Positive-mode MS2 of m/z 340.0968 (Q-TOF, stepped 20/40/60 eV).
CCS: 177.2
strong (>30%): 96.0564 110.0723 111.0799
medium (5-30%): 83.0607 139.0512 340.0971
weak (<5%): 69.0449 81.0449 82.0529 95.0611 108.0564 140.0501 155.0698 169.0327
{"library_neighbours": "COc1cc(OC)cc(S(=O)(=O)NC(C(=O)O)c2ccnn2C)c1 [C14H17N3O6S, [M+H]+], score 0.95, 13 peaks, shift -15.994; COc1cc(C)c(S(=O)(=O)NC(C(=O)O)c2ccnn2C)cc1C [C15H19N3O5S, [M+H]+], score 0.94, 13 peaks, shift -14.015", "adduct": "[M+H]+", "neutral_mass": "339.0889", "candidate_formulas": "C14H17N3O5S (+1.9 ppm), C15H13N7OS (-2.1 ppm), C15H10FN7O2 (+4.5 ppm); 86 CHNOPSFCl formulas within 10 ppm", "formula": "C14H17N3O5S", "groups": "carboxylic acid, methoxy, sulfonamide, benzene ring, pyrazole", "smiles": "COc1ccc(C)cc1S(=O)(=O)NC(C(=O)O)c1ccnn1C", "name": "2-(2-methoxy-5-methylbenzenesulfonamido)-2-(1-methyl-1H-pyrazol-5-yl)acetic acid"}
